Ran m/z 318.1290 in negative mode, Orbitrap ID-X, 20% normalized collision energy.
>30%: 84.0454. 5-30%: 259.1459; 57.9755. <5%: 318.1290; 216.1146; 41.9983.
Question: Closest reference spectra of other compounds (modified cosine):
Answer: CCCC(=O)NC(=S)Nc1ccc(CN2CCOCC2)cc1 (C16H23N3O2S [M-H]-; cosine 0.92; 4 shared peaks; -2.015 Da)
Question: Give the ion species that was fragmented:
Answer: [M-H]-
Question: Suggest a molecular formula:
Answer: C16H21N3O2S
Question: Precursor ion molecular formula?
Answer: C16H20N3O2S-
Question: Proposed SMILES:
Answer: CCN(CC)C(=O)c1cccc(NC(=S)NC(=O)C2CC2)c1
